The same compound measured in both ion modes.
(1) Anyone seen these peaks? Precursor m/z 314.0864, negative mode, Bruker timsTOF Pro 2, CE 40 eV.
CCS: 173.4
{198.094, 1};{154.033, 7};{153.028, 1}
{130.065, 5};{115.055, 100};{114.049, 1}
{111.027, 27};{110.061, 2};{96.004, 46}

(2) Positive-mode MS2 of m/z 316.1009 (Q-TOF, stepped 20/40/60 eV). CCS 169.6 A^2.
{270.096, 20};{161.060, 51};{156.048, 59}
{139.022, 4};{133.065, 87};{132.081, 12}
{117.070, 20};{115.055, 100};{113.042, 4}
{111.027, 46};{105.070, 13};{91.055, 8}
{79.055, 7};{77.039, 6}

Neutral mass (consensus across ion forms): 315.0937 from 314.0864 as [M-H]-; 315.0936 from 316.1009 as [M+H]+
formula	C17H17NO3S
fragments	from the [M-H]- precursor, 154.033 C7H8NOS-; 130.065 C9H8N-; 115.055 C9H7-; 111.027 C6H7S-; 96.004 C5H4S-
smiles	C1(NC(=O)C(C)c2cccs2)CC(C(=O)O)c2ccccc21
name	3-[2-(thiophen-2-yl)propanamido]-2,3-dihydro-1H-indene-1-carboxylic acid
